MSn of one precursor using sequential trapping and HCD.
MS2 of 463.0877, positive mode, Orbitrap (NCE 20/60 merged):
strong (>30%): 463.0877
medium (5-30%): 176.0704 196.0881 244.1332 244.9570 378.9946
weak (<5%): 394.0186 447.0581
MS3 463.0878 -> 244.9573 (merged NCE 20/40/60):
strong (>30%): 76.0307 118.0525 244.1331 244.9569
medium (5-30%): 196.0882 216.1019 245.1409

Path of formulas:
C21H24IN2O2+ -(C14H18O2)-> C7H6IN2+
Ion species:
[M+H]+
Formula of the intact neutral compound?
C21H23IN2O2
Output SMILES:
COc1cc2c(cc1OC)C(Nc1ccc(I)cc1)=NC1(CCCC1)C2
